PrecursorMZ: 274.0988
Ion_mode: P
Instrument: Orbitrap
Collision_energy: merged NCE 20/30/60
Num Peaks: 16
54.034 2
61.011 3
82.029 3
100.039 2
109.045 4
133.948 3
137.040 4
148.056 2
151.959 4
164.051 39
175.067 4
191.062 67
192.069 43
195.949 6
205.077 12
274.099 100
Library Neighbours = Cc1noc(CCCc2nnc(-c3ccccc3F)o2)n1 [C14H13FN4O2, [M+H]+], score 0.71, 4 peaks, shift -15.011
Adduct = [M+H]+
Formula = C14H12FN3O2
Smiles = Cn1nccc1-c1ccc(F)cc1OCc1ccon1
